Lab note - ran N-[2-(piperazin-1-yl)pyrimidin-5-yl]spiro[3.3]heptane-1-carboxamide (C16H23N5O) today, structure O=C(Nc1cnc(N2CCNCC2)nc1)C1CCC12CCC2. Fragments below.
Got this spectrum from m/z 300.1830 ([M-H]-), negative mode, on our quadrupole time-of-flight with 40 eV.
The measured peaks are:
93.034: 0.12
108.045: 0.08
134.060: 0.15
162.054: 0.06
178.110: 1.00
232.121: 0.79
272.152: 0.04
300.184: 0.37
CCS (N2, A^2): 183.4
